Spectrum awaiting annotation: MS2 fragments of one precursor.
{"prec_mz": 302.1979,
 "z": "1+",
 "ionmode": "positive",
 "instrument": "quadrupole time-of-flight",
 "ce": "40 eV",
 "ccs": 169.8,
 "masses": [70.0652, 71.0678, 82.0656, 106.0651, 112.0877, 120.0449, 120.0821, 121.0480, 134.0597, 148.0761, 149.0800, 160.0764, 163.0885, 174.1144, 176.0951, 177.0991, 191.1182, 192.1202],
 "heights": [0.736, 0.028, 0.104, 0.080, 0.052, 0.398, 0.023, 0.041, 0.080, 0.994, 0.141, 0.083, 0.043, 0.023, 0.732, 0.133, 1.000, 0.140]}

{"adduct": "[M+H]+", "neutral_mass": "301.1903", "precursor_ion": "C16H24N5O+", "fragments": "191.1182 C11H15N2O+, 176.0951 C8H10N5+, 148.0761 C9H10NO+, 120.0449 C7H6NO+, 70.0652 C4H8N+", "formula": "C16H23N5O", "rdbe": "8", "groups": "phenol, tertiary amine, aniline nitrogen, benzene ring, piperazine", "smiles": "CCc1nnc(CN2CCN(c3ccccc3O)CC2)n1C"}
